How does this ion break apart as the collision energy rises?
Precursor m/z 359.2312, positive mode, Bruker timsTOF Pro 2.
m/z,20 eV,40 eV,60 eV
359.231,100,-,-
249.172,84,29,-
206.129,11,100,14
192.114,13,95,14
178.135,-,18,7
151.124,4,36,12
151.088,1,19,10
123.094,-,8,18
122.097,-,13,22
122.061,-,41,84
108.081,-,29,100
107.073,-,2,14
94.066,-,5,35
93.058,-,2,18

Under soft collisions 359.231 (C17H27N8O+) leads; under hard collisions 108.081 (C7H10N+) leads.
{"adduct": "[M+H]+", "fragments": "249.172 C13H21N4O+, 206.129 C11H16N3O+, 192.114 C10H14N3O+, 178.135 C10H16N3+, 151.124 C9H15N2+, 151.088 C8H11N2O+, 123.094 C7H11N2+, 122.097 C8H12N+", "formula": "C17H26N8O", "smiles": "CCc1noc(C23CCN(C)CC2CN(Cc2nnnn2C2CC2)C3)n1"}
